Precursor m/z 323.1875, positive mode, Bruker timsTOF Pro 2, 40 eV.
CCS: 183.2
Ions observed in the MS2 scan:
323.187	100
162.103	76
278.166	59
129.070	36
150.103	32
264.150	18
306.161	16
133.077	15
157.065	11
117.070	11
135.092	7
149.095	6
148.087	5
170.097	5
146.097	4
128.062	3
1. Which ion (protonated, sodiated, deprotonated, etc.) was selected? [M+H]+
2. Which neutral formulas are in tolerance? C16H23FN4O2 (-0.9 ppm), C19H22N4O (+2.7 ppm), C11H26N6O3S (+4.7 ppm); 24 CHNOPSFCl formulas within 10 ppm
3. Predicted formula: C19H22N4O
4. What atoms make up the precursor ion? C19H23N4O+
5. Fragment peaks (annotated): 306.161 C19H20N3O+, 278.166 C18H20N3+, 264.150 C17H18N3+, 162.103 C9H12N3+, 157.065 C11H9O+, 150.103 C8H12N3+, 133.077 C8H9N2+, 129.070 C10H9+
6. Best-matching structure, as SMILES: Cc1cc(N2CCc3c(CC(N)=O)cccc3C2)nc(C2CC2)n1
